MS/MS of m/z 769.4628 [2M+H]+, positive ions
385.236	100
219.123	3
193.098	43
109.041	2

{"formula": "C20H28N6O2", "fragments": "219.123 C11H15N4O+; 193.098 C10H13N2O2+", "smiles": "Cc1ccc(N2CCCN(C(=O)c3cnn(C4CCOCC4)c3C)CC2)nn1", "instrument": "Bruker timsTOF Pro 2", "collision_energy": "20/40/60 eV combined", "ccs": "266.1"}
